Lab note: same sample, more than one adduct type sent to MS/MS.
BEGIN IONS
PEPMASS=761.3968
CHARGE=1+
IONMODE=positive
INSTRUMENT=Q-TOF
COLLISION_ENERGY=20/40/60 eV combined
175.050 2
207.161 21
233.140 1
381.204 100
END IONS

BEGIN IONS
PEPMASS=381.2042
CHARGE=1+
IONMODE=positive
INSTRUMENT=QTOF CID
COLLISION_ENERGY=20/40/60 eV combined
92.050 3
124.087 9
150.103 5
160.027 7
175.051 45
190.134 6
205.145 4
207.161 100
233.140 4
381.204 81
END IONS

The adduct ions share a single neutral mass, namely 380.1948 from 761.3968 as [2M+H]+; 380.1969 from 381.2042 as [M+H]+.
{"formula": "C20H24N6O2", "fragments": "from the [2M+H]+ precursor, 381.204 C20H25N6O2+, 207.161 C11H19N4+", "name": "7-methoxy-3-(4-{5H,6H,7H,8H-[1,2,4]triazolo[4,3-a]pyridin-3-yl}piperidine-1-carbonyl)-1H-indazole", "smiles": "COc1cccc2c(C(=O)N3CCC(c4nnc5n4CCCC5)CC3)n[nH]c12"}
